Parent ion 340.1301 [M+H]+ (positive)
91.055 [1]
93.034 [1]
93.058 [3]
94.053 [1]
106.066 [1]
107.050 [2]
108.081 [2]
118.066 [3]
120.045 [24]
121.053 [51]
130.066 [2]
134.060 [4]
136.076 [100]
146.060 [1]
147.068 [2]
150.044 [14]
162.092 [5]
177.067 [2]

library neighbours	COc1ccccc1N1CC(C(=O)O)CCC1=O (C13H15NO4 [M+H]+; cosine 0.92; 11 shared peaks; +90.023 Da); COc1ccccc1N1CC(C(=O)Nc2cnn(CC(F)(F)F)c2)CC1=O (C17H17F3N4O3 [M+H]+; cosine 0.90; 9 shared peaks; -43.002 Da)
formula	C18H17N3O4
precursor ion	C18H18N3O4+
fragments	162.092 C10H12NO+, 150.044 C7H6N2O2+, 136.076 C8H10NO+, 121.053 C7H7NO+, 120.045 C7H6NO+
smiles	COc1ccccc1N1CCC(Nc2ccc3oc(=O)[nH]c3c2)C1=O
name	5-{[1-(2-methoxyphenyl)-2-oxopyrrolidin-3-yl]amino}-2,3-dihydro-1,3-benzoxazol-2-one
instrument	Bruker timsTOF Pro 2
collision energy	40 eV
ccs	184.9
